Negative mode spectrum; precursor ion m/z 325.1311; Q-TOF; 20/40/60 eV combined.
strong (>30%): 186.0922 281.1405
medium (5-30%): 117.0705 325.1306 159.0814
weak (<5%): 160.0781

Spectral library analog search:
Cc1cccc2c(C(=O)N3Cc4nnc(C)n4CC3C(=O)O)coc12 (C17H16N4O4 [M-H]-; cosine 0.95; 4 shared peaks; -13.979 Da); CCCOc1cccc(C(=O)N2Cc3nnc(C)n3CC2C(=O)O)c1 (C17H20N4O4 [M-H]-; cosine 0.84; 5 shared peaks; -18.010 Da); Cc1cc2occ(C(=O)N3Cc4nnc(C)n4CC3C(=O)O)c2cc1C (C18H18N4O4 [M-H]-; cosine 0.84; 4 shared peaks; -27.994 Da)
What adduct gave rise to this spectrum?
[M-H]-
Formula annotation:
C17H18N4O3
Any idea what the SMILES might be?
Cc1nnc2n1CC(C(=O)O)N(C(=O)c1cccc3c1CCC3)C2
